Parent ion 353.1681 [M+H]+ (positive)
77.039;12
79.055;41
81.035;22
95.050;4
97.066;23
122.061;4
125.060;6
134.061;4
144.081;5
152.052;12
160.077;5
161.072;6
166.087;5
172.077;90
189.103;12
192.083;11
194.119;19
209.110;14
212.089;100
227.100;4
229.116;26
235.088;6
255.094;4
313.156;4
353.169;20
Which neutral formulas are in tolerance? C17H27ClF2O3 (-2.4 ppm), C18H22F2N2O3 (+2.8 ppm), C18H25FN2O2S (-3.6 ppm), C16H21F5N2O (+9.7 ppm); 57 CHNOPSFCl formulas within 10 ppm
Chemical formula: C18H22F2N2O3
Any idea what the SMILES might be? O=C(NC1CCN(c2ccccc2OC(F)F)C1)C1CC2CCC1O2
Instrument: Bruker timsTOF Pro 2
Which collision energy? 40 eV
CCS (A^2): 176.5
